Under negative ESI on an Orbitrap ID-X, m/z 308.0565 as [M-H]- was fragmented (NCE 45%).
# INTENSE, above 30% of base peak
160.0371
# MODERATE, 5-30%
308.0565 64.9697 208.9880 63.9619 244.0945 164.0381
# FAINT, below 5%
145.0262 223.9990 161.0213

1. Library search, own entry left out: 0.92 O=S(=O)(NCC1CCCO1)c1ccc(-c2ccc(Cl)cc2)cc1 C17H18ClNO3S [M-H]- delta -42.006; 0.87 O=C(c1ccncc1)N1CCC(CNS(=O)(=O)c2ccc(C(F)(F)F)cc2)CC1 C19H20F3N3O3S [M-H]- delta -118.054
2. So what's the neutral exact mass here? 309.0646
3. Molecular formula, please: C12H14F3NO3S
4. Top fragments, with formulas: 164.0381 C5H10NO3S-, 64.9697 HO2S-, 63.9619 O2S-
5. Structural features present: sulfonamide; benzene ring; trifluoromethyl
6. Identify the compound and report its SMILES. FC(F)(F)c1cccc(S(=O)(=O)NCC2CCCO2)c1
